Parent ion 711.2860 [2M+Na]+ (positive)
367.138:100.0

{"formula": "C17H20N4O4", "instrument": "Bruker timsTOF Pro 2", "collision_energy": "stepped 20/40/60 eV", "ccs": "261.6"}
